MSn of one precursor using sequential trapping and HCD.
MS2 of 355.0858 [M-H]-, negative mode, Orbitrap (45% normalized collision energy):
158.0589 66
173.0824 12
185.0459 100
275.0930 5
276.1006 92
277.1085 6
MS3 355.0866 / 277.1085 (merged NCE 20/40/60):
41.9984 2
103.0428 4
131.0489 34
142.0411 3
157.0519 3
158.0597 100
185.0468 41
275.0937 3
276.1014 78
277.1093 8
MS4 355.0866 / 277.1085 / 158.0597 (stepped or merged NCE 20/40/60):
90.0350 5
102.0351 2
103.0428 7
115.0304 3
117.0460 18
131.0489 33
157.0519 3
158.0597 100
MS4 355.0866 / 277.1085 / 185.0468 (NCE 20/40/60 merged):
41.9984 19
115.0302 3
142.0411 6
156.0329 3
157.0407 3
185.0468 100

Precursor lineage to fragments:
C17H15N4O3S-, minus CH2O2S gives C16H13N4O-, minus C8H7O gives C8H6N4-
C17H15N4O3S-, minus CH2O2S gives C16H13N4O-, minus C7H8 gives C9H5N4O-
formula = C17H16N4O3S
smiles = c1(C(=O)Nc2cccc(-c3ncn[nH]3)c2)ccc(CS(C)(=O)=O)cc1
